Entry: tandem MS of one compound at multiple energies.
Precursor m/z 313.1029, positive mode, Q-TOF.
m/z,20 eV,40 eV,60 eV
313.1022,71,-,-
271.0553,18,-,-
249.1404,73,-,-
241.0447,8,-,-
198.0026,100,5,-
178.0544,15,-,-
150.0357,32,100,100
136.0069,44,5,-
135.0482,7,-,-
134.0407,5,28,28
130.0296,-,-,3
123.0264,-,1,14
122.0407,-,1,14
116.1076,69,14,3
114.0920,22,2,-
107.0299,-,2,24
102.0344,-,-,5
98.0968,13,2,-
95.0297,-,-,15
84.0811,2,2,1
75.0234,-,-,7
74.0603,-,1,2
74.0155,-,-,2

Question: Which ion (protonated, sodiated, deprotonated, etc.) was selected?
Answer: [M+H]+
Question: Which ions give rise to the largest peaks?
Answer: 271.0553 C11H12FN2O3S+, 198.0026 C8H5FNO2S+, 178.0544 C6H12NO3S+, 136.0069 C3H6NO3S+, 134.0407 C8H5FN+, 116.1076 C6H14NO+, 114.0920 C6H12NO+, 98.0968 C6H12N+
Question: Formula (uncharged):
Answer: C14H17FN2O3S
Question: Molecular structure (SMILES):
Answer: CC1COCCN(S(=O)(=O)c2c[nH]c3cccc(F)c23)C1
